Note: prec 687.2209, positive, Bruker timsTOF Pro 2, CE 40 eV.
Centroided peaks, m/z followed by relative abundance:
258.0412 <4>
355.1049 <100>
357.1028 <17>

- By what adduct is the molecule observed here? [2M+Na]+
- What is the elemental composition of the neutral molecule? C15H17ClN6O
- Substructures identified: alcohol, nitrile, pyridine, piperidine, aryl chloride
- Which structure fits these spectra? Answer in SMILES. Cn1cnnc1CC1(O)CCCN(c2ncc(C#N)cc2Cl)C1
- Assigned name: 5-chloro-6-{3-hydroxy-3-[(4-methyl-4H-1,2,4-triazol-3-yl)methyl]piperidin-1-yl}pyridine-3-carbonitrile
